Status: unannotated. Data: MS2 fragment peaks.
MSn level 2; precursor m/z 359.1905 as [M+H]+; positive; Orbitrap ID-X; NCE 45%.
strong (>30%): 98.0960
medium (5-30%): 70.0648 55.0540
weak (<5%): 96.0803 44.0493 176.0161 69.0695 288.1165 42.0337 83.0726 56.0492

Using [M+H]+, the arithmetic 359.1905 - 1.0073 gives 358.1832 Da for M.
The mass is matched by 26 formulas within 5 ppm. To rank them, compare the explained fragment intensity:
C11H28ClFN8S +0.6 ppm, 100%
C13H25F3N4O4 +1.2 ppm, 100%
C19H26N4OS +1.4 ppm, 100%
C11H22N10O4 +1.9 ppm, 100%
C16H24F2N4O3 +4.4 ppm, 100%
Product-ion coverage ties C19H26N4OS with C11H22N10O4; formula assigned as C19H26N4OS (+1.4 ppm, RDBE 9).
With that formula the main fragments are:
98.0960 C6H12N+, loss of C13H15N3OS
96.0803 C6H10N+, loss of C13H17N3OS
70.0648 C4H8N+, loss of C15H19N3OS; pyrrolinium (proline/pyrrolidine immonium)
55.0540 C4H7+, loss of C15H20N4OS
Fragment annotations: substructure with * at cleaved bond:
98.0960 *C1CCN(C)CC1
96.0803 *C1CCN(C)CC1
Note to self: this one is Cc1nc2ccc(C(=O)NC3CCN(C4CCN(C)CC4)C3)cc2s1, C19H26N4OS.
